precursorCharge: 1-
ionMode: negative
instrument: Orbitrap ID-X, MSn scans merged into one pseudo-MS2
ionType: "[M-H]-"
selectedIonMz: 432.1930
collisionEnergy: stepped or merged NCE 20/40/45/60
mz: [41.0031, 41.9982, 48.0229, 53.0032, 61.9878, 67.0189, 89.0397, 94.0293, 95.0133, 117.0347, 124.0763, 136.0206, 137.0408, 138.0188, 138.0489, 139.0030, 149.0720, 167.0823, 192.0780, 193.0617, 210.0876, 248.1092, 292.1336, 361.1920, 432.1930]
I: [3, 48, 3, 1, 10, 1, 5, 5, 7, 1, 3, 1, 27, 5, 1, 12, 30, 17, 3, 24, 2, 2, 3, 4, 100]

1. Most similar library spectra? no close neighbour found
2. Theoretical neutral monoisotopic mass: 433.2002
3. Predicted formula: C25H27N3O4
4. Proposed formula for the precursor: C25H26N3O4-
5. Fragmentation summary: 193.0617 C9H9N2O3-; 149.0720 C8H9N2O-; 41.9982 CNO-
6. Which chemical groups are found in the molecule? amide, imide, urea, benzene ring
7. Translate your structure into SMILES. CC1Cc2cc(-c3ccc(CNC(=O)C4CCC5(CC4)NC(=O)NC5=O)cc3)ccc2O1
